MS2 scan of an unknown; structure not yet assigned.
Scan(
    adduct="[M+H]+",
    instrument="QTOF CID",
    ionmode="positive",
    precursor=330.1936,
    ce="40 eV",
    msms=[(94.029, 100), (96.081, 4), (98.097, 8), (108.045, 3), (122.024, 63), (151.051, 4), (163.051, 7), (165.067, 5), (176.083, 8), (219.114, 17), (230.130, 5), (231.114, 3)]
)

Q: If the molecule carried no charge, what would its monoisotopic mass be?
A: 329.1852
Q: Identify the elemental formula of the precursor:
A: C17H24N5O2+
Q: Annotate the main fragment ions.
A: 219.114 C12H15N2O2+; 176.083 C9H10N3O+; 165.067 C8H9N2O2+; 163.051 C8H7N2O2+; 151.051 C7H7N2O2+; 122.024 C6H4NO2+; 98.097 C6H12N+; 94.029 C5H4NO+
Q: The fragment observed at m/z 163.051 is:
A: C8H7N2O2+
Q: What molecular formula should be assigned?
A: C17H23N5O2
Q: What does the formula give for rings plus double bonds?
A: 9
Q: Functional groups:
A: amide, pyridine, piperidine
Q: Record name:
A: 2-(propan-2-yloxy)-6-{3-[(1H-1,2,3-triazol-1-yl)methyl]piperidine-1-carbonyl}pyridine
Q: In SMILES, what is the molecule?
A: n1nccn1CC1CCCN(C(=O)c2cccc(OC(C)C)n2)C1
